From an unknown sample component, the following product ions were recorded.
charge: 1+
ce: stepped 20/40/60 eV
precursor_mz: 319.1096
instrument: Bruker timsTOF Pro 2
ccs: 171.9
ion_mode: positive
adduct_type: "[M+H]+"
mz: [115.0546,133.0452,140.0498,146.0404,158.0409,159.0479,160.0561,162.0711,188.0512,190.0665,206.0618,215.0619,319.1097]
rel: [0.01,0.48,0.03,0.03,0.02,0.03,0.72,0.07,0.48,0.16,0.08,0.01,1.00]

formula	C16H15FN2O4
name	4-(7-fluoro-2-methylquinoline-3-carbonyl)morpholine-3-carboxylic acid
smiles	Cc1nc2cc(F)ccc2cc1C(=O)N1CCOCC1C(=O)O
